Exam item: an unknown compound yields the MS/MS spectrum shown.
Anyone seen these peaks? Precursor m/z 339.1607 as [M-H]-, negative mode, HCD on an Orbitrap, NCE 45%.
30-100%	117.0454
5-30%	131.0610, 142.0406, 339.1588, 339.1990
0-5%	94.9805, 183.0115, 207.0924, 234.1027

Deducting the [M-H]- adduct from the precursor gives 339.1607 + 1.0073 = 340.1680 Da.
5 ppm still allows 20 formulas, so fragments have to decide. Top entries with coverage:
C14H24N6O2S -0.5 ppm, 93%
C12H18F2N10 -1.2 ppm, 95%
C22H20N4 -2.4 ppm, 95%
C16H25ClN4O2 +4.0 ppm, 82%
C15H25N4O3P +4.6 ppm, 92%
Tie-break: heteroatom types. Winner C22H20N4 (-2.4 ppm, RDBE 15); runner-up C12H18F2N10 needs more element kinds.
Observed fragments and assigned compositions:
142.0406 C8H4N3-, loss of C14H15N
131.0610 C8H7N2-, loss of C14H12N2
For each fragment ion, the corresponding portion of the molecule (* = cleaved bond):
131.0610 *c1nc(*)c2ccccc2n1
Answer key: DBeQ (C22H20N4); SMILES c1ccc(CNc2nc(NCc3ccccc3)c3ccccc3n2)cc1
So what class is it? Diazanaphthalenes / Benzodiazines
